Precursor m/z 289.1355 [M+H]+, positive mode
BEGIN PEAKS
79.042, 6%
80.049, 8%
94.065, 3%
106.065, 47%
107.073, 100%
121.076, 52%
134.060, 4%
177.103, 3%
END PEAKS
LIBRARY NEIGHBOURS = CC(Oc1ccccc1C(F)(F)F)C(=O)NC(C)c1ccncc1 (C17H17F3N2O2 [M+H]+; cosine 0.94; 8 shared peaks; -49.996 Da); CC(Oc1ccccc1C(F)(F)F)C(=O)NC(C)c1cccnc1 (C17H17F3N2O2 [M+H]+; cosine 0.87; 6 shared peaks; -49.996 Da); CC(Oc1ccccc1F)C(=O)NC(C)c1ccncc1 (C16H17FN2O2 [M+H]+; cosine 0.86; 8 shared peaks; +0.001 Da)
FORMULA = C16H17FN2O2
SMILES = CC(Oc1cccc(F)c1)C(=O)NC(C)c1ccncc1
INSTRUMENT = Bruker timsTOF Pro 2
COLLISION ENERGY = 40 eV
CCS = 167.1
